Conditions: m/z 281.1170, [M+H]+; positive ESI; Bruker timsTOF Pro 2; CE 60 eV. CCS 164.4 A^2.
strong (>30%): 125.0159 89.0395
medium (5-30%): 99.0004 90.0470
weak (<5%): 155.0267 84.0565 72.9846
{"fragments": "125.0159 C7H6Cl+, 99.0004 C5H4Cl+, 90.0470 C7H6+, 89.0395 C7H5+, 84.0565 C3H6N3+", "diagnostic_ions": "125.0159 = chlorobenzyl", "formula": "C13H17ClN4O", "rdbe": "7", "name": "[(4-chloro-2-methoxyphenyl)methyl][1-(1-methyl-1H-1,2,4-triazol-5-yl)ethyl]amine", "smiles": "COc1cc(Cl)ccc1CNC(C)c1ncnn1C"}
